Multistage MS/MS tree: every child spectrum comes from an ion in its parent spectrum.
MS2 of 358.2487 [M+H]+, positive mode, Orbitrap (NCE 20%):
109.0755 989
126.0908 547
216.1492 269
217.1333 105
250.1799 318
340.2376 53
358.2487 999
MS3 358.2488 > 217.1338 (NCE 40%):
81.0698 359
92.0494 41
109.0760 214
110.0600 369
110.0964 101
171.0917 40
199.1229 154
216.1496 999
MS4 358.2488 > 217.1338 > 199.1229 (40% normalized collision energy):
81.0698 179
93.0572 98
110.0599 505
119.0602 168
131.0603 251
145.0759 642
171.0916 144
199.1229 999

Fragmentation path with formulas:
C21H32N3O2+ -(C8H15NO)-> C13H17N2O+ -(H2O)-> C13H15N2+
Question: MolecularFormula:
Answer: C21H31N3O2
Question: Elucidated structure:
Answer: O=C(CC1CCCCC1)NC1CCC(C(=O)NCc2ccccn2)CC1
